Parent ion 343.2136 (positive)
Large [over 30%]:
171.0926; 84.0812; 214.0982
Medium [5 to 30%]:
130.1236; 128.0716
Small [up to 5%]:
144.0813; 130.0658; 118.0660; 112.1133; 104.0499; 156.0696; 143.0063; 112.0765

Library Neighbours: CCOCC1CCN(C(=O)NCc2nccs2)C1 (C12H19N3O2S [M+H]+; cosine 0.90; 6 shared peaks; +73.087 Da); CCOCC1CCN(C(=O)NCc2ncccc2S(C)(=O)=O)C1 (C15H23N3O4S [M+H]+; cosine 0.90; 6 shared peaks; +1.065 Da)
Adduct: [M+H]+
Neutral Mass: 342.2056
Candidate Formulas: C14H29F3N4S (-0.5 ppm), C19H26N4O2 (+2.2 ppm), C15H31FO7 (+2.8 ppm), C15H32ClFN2O3 (-6.5 ppm); 33 CHNOPSFCl formulas within 10 ppm
Formula: C19H26N4O2
Fragments: 214.0982 C12H12N3O+; 171.0926 C11H11N2+; 84.0812 C5H10N+
Smiles: CCOC1CCCN(C(=O)NCCc2ccn(-c3ccccc3)n2)C1
Instrument: Bruker timsTOF Pro 2
Collision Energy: 40 eV
Ccs: 179.6
